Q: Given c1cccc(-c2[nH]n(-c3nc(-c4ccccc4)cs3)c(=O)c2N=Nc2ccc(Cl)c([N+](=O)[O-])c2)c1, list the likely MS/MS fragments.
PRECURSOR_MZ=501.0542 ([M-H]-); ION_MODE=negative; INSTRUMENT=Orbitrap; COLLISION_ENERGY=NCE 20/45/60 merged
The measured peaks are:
#peak_mz,int
133.011,28
149.999,106
151.991,27
155.986,36
160.022,102
165.994,20
174.025,100
195.991,187
288.048,73
303.071,32
473.048,22
501.052,1000
